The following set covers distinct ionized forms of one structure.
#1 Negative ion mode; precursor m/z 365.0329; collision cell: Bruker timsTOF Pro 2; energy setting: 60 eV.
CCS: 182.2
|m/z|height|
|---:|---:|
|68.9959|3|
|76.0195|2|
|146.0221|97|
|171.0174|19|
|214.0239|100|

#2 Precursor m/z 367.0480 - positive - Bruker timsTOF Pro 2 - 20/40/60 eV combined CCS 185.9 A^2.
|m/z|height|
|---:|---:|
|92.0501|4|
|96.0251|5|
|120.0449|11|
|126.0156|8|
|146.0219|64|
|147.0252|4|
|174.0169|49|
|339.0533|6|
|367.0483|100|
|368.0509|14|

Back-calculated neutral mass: 366.0402 from 365.0329 as [M-H]-, 366.0407 from 367.0480 as [M+H]+.
Q: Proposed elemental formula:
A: C15H9F3N4O2S
Q: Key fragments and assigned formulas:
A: from the [M-H]- precursor, 171.0174 C7H2F3N2-, 146.0221 C6H3F3N-
Q: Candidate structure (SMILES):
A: n1nc(NC(=O)c2ccc(C(F)(F)F)nc2)sc1C=Cc1ccco1
Q: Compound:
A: N-{5-[2-(furan-2-yl)ethenyl]-1,3,4-thiadiazol-2-yl}-6-(trifluoromethyl)pyridine-3-carboxamide
